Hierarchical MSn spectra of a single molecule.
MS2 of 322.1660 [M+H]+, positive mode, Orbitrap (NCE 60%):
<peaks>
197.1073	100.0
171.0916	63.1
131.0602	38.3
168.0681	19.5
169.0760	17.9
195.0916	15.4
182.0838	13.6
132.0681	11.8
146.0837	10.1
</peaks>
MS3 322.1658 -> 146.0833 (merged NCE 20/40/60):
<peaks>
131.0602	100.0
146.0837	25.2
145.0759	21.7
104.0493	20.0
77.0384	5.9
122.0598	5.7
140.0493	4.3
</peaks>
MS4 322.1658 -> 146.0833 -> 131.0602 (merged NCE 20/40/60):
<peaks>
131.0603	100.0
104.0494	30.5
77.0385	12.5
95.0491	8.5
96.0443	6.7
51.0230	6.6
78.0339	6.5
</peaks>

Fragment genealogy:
C18H20N5O+ -(C9H10N3O)-> C9H10N2+ -(CH3)-> C8H7N2+
Question: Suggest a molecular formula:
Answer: C18H19N5O
Question: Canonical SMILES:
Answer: COc1cc(N2CCC(c3ccc4cccnc4n3)CC2)ncn1
